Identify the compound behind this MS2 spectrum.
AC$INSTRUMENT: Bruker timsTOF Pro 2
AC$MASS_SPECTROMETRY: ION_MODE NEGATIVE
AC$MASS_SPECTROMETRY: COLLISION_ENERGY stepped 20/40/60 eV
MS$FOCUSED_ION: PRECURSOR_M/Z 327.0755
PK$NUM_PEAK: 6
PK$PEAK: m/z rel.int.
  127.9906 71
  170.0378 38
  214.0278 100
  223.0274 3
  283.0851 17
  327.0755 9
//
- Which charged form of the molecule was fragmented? [M-H]-
- What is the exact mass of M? 328.0826
- Give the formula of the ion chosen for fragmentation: C14H16ClN2O5-
- Annotated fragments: 283.0851 C13H16ClN2O3-, 223.0274 C10H8ClN2O2-, 170.0378 C8H9ClNO-, 127.9906 C5H3ClNO-
- Which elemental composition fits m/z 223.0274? C10H8ClN2O2-
- What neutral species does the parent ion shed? CO2 (carbon dioxide) to 283.0851
- Composition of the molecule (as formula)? C14H17ClN2O5
- Rings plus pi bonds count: 7
- Please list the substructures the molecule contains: carboxylic acid; amide; pyridine; morpholine; aryl chloride
- Enter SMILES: CC(C)Oc1ncc(C(=O)N2CCOCC2C(=O)O)cc1Cl
- Assigned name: 4-[5-chloro-6-(propan-2-yloxy)pyridine-3-carbonyl]morpholine-3-carboxylic acid
